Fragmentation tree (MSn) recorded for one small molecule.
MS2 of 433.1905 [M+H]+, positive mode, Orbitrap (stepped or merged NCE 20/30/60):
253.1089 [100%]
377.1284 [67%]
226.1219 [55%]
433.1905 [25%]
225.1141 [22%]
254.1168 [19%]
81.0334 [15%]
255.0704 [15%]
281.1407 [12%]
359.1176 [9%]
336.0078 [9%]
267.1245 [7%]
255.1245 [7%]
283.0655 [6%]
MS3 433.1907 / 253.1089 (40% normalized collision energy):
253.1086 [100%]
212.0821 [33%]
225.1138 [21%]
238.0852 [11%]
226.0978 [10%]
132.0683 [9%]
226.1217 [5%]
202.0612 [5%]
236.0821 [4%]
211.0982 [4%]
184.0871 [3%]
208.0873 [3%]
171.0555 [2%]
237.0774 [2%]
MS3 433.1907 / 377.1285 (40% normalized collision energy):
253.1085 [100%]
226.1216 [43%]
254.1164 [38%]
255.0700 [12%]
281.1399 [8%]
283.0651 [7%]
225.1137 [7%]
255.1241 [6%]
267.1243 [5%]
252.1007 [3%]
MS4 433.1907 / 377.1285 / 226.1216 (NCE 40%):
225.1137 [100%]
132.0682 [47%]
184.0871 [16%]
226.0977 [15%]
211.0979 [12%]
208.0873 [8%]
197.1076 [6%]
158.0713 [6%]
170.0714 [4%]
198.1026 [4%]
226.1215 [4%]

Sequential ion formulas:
C21H29N4O4S+, minus C7H16O3S gives C14H13N4O+
C21H29N4O4S+, minus C4H8 gives C17H21N4O4S+
1. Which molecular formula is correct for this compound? C21H28N4O4S
2. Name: RIP2 kinase inhibitor 2
3. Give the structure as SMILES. COCCOc1cc2nccc(Nc3n[nH]c(C)c3C)c2cc1S(=O)(=O)C(C)(C)C
